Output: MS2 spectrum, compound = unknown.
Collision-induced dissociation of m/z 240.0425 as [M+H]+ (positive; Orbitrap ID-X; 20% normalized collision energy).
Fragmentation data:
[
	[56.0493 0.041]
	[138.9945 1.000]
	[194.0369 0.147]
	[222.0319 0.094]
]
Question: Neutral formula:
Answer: C11H10ClNO3
Question: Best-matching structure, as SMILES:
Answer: O=C(NC1(C(=O)O)CC1)c1ccccc1Cl
